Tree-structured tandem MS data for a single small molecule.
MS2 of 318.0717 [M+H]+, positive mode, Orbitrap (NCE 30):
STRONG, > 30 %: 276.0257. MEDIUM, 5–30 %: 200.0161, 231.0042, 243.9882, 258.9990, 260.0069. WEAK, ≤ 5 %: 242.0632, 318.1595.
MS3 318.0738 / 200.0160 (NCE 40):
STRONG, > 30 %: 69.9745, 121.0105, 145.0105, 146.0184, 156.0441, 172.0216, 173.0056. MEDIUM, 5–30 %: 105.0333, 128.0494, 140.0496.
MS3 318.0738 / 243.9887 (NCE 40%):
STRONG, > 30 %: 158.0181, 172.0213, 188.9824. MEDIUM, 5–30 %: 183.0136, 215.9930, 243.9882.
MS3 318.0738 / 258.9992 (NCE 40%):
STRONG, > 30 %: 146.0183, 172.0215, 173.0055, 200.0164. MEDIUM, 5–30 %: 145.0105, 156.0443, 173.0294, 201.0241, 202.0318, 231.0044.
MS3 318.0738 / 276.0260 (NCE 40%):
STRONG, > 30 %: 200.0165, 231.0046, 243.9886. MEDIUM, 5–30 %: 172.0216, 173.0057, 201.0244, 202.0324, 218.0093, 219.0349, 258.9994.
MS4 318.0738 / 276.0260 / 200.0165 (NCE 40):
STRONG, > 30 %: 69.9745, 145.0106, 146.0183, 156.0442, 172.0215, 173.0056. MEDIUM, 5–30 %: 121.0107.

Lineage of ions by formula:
C15H16N3OS2+, minus C3H10N2 gives C12H6NOS2+
C15H16N3OS2+, minus C3H9N gives C12H7N2OS2+
C15H16N3OS2+, minus C3H6 gives C12H10N3OS2+
1. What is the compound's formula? C15H15N3OS2
2. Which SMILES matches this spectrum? CC(C)Sc1nc2sc(-c3ccccc3)cc2c(=O)n1N
